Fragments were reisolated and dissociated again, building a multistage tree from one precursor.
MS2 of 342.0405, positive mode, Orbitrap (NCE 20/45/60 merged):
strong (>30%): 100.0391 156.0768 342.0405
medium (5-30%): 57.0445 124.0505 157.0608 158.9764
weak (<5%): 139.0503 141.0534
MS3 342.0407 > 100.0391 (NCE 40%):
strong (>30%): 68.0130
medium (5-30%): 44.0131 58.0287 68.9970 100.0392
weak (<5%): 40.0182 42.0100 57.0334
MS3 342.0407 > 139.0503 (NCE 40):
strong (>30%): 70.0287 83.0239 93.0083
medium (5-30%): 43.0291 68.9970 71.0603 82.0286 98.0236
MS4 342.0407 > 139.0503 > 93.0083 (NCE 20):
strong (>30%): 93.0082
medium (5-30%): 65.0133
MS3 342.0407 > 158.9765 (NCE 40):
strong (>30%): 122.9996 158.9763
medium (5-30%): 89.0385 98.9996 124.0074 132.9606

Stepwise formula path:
C14H14Cl2N3O3+ -(C8H7Cl2NO)-> C6H7N2O2+ -(C2H6O)-> C4HN2O+
C14H14Cl2N3O3+ -(C7H9N3O3)-> C7H5Cl2+
Ion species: [M+H]+
Predicted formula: C14H13Cl2N3O3
Predicted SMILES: COc1cc(OC)nc(NC(=O)Cc2c(Cl)cccc2Cl)n1
